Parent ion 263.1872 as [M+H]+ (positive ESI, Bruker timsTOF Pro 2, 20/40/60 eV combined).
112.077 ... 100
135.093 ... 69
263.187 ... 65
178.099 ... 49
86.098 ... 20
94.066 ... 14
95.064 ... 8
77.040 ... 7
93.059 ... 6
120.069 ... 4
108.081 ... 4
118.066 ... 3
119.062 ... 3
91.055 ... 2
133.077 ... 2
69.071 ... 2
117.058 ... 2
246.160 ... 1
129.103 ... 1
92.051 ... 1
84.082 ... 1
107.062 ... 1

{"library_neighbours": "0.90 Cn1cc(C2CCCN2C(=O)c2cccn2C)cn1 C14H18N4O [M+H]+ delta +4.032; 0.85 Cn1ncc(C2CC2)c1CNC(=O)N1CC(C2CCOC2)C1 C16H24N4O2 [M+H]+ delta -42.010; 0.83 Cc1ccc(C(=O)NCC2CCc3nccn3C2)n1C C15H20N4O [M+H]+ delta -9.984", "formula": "C14H22N4O", "fragments": "178.099 C9H12N3O+, 135.093 C8H11N2+, 120.069 C7H8N2+, 112.077 C6H10NO+, 108.081 C7H10N+, 94.066 C6H8N+, 93.059 C6H7N+, 86.098 C5H12N+", "neutral_losses": "C5H11N (piperidine) to 178.099", "smiles": "Cc1n[nH]c2c1CC(NC(=O)N1CCCCC1)CC2"}
